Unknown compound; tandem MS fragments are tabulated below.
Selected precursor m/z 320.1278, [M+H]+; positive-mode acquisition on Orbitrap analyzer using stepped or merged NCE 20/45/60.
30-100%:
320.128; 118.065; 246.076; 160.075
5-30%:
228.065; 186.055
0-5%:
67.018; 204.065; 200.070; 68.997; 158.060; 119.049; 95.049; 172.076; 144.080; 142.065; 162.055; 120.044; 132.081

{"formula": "C20H17NO3", "groups": "ketone; phenol; benzene ring; pyridine", "smiles": "CC(=O)c1c(O)cc(=O)n(-c2ccccc2)c1-c1ccc(C)cc1", "name": "5-acetyl-4-hydroxy-6-(4-methylphenyl)-1-phenyl-2(1H)-pyridinone"}
